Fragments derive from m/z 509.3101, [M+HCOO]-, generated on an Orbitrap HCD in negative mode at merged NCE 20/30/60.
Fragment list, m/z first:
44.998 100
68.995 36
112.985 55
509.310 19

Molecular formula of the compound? C27H44O6. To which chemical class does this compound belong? Steroids and steroid derivatives / Bile acids, alcohols and derivatives. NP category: Terpenoids; Steroids; Ecdysteroids. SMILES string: CC(C(O)CCC(C)(C)O)C1CCC2(O)C3=CC(=O)C4CC(O)C(O)CC4(C)C3CCC12C.
